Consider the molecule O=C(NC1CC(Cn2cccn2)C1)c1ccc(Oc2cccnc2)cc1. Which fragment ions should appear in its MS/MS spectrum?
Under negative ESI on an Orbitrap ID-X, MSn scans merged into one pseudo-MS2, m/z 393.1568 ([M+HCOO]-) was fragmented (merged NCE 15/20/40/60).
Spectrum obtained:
44.9977	999
94.0296	149 <C5H4NO->
170.0613	156 <C11H8NO->
212.0724	36 <C13H10NO2->
239.0826	304 <C14H11N2O2->
347.1511	663 <C20H19N4O2->
